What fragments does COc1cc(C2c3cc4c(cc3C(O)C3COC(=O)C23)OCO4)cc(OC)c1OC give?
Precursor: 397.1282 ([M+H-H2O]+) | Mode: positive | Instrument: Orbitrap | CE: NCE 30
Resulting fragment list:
INTERMEDIATE (5 to 30%)	298.0837 / 181.0859 / 229.0497 / 185.0597 / 338.1151 / 239.0706
DOMINANT (over 30%)	282.0889 / 313.1073
